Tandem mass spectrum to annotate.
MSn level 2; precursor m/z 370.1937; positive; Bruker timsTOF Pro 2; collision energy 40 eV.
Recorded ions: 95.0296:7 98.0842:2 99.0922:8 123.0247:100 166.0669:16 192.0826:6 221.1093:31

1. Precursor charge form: [M+H]+
2. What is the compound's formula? C21H24FN3O2
3. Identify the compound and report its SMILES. c1(C)ccc(NC(=O)CN2CCN(C(=O)c3ccc(F)cc3)CC2)cc1C
4. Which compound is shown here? N-(3,4-dimethylphenyl)-2-[4-(4-fluorobenzoyl)piperazin-1-yl]acetamide
